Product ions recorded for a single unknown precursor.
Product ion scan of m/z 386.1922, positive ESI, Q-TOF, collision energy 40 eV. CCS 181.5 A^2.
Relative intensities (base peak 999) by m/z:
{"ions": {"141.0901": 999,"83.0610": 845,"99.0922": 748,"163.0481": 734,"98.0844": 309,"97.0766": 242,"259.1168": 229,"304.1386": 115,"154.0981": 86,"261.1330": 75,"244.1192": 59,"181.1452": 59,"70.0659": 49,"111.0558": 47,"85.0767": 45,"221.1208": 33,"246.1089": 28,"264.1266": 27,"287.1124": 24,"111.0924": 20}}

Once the [M+H]+ adduct is accounted for, M = 386.1922 - 1.0073 = 385.1849 Da.
Mass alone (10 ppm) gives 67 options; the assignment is C16H22F3N7O, error +2.9 ppm, RDBE 8.
Formulas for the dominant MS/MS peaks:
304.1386 C12H17F3N5O+, loss of C4H6N2
259.1168 C11H14F3N4+, loss of C5H9N3O
163.0481 C6H6F3N2+, loss of C10H17N5O
99.0922 C5H11N2+, loss of C11H12F3N5O
98.0844 C5H10N2+, loss of C11H13F3N5O
97.0766 C5H9N2+, loss of C11H14F3N5O
83.0610 C4H7N2+, loss of C12H16F3N5O
Likely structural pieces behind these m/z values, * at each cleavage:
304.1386 *C1CN(C(=O)NCc2cn(C)nc2C(F)(F)F)CCN1C
163.0481 *Cc1cn(C)nc1C(F)(F)F
99.0922 *C1CN(*)CCN1C
98.0844 *C1CN(*)CCN1C
The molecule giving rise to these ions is CN1CCN(C(=O)NCc2cn(C)nc2C(F)(F)F)CC1c1nccn1C (C16H22F3N7O).
